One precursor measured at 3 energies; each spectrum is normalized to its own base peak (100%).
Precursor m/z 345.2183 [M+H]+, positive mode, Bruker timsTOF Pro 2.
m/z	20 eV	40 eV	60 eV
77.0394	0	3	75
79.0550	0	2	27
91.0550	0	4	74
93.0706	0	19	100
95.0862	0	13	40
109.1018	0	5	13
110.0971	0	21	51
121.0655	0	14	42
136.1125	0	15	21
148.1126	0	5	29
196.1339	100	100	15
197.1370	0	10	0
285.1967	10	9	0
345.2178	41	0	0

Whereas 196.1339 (C11H18NO2+) is the most intense fragment under gentle conditions, 93.0706 (C7H9+) prevails under harsh ones.
FRAGMENTS: 285.1967 C18H25N2O+, 196.1339 C11H18NO2+, 148.1126 C10H14N+, 136.1125 C9H14N+, 121.0655 C8H9O+, 110.0971 C7H12N+, 109.1018 C8H13+, 95.0862 C7H11+
FORMULA: C20H28N2O3
SMILES: COC(=O)C1N(C(C)C(=O)Nc2c(C)cccc2C)CC12CCCC2
